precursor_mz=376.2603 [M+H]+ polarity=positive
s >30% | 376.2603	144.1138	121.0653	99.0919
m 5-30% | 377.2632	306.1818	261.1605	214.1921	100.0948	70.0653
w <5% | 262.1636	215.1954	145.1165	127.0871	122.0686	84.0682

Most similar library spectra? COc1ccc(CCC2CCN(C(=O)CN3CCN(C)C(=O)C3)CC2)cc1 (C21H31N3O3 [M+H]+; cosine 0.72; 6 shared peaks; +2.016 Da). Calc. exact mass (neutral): 375.2522. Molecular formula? C21H33N3O3. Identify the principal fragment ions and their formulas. 144.1138 C6H14N3O+; 121.0653 C8H9O+; 99.0919 C5H11N2+. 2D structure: CCC(C)(C)NC(=O)CN1CCN(C(=O)CCc2ccc(OC)cc2)CC1. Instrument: Bruker timsTOF Pro 2. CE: 20/40/60 eV combined. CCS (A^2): 191.4.
